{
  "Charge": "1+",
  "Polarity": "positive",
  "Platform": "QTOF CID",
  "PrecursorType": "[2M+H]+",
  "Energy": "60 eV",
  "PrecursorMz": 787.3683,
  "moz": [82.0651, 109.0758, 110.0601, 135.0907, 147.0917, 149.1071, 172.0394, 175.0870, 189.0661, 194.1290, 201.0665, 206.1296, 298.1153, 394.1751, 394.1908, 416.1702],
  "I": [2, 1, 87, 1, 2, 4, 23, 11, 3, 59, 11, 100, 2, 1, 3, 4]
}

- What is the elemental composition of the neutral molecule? C21H23N5O3
- What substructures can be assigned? amide; lactam; benzene ring; pyridine; pyrazole
- Annotated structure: n1cc(C2C(CNC(=O)c3cccc4ccc(O)nc34)CC(=O)N2C)c(C)n1C
